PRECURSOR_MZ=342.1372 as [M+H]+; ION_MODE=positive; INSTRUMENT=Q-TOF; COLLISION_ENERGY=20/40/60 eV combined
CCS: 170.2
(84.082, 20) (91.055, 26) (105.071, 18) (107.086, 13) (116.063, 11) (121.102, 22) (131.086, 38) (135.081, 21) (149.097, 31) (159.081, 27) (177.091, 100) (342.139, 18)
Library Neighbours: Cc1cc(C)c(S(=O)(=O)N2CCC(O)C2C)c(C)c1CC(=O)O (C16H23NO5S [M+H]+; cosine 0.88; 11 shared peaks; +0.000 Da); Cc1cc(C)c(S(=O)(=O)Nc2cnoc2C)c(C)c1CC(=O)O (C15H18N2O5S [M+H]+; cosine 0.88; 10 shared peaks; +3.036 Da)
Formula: C16H23NO5S
Fragments: 177.091 C11H13O2+, 159.081 C11H11O+, 149.097 C10H13O+, 135.081 C9H11O+, 131.086 C10H11+, 121.102 C9H13+, 91.055 C7H7+, 84.082 C5H10N+
Smiles: Cc1cc(C)c(S(=O)(=O)N(C)C2CCOC2)c(C)c1CC(=O)O
